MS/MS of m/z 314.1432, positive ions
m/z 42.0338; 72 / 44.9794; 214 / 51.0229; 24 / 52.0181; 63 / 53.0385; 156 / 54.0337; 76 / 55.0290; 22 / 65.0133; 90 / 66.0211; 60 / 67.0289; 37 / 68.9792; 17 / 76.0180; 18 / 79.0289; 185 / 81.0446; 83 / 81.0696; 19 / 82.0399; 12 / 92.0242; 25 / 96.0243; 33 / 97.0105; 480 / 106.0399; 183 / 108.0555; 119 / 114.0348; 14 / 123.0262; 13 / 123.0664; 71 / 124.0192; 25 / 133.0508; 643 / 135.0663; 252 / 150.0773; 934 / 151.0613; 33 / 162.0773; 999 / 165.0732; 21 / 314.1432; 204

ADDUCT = [M+H]+
CANDIDATE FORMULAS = C16H19N5S (-0.6 ppm), C11H22F2N3O3P (-2.4 ppm), C12H22ClF2N3O2 (-3.0 ppm), C18H20ClN3 (+4.3 ppm); 16 CHNOPSFCl formulas within 5 ppm
FORMULA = C16H19N5S
SMILES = Cn1cnc2c(NCC3(c4ccsc4)CCCC3)ncnc21
INSTRUMENT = Orbitrap ID-X, MSn scans merged into one pseudo-MS2
COLLISION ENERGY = stepped or merged NCE 20/30/40/45/60
